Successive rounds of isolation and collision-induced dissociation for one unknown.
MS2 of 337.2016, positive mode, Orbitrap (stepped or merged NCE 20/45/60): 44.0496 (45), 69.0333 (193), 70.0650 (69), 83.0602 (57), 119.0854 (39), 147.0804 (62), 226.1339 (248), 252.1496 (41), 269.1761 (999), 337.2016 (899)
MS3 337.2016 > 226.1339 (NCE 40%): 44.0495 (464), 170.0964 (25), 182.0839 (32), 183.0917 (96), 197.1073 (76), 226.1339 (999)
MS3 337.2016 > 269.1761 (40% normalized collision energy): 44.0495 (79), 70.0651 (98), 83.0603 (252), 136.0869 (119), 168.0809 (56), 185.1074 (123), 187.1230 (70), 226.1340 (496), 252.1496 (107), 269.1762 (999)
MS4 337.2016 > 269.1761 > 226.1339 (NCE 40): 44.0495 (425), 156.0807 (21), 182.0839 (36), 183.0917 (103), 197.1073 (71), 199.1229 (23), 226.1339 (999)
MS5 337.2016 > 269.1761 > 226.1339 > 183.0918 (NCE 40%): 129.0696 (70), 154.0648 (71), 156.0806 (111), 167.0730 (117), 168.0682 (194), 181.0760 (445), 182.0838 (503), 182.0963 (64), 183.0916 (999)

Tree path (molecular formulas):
C20H25N4O+ -(C6H9NO)-> C14H16N3+
C20H25N4O+ -(C4H4O)-> C16H21N4+ -(C2H5N)-> C14H16N3+ -(C2H5N)-> C12H11N2+
1. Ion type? [M+H]+
2. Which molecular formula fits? C20H24N4O
3. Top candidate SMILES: Cc1ccc(-c2ccc(N3CCN(C(=O)C4CC4)CC3)nn2)c(C)c1
